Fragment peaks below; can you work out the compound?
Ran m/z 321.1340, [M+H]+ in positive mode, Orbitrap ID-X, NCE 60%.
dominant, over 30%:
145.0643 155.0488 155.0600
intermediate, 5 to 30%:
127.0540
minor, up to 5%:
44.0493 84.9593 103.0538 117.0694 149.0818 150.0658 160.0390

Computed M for [M+H]+: 321.1340 - 1.0073 = 320.1267
formula_candidates=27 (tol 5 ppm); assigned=C18H16N4O2; error=-1.9 ppm; rdbe=13
Annotated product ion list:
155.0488 C11H7O+, loss of C7H10N4O
127.0540 C10H7+, loss of C8H10N4O2
Bond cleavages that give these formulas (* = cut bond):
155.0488 *C(=O)c1ccc2ccccc2c1
127.0540 *c1ccc2ccccc2c1
Structure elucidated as O=C(NCCNC(=O)c1cnccn1)c1ccc2ccccc2c1; its formula is C18H16N4O2.
Isomeric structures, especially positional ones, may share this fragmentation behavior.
